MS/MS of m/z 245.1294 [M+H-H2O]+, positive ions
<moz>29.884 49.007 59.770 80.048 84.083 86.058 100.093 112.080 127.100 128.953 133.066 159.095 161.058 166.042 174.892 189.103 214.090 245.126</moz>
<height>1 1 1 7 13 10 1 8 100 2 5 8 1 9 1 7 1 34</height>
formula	C14H18N2O3
rdbe	7
smiles	CC(Oc1cccc(C#N)c1)C(=O)N(C)C(C)CO
name	2-(3-cyanophenoxy)-N-[(2S)-1-hydroxypropan-2-yl]-N-methylpropanamide
instrument	Bruker timsTOF Pro 2
collision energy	20/40/60 eV combined
ccs	157.7
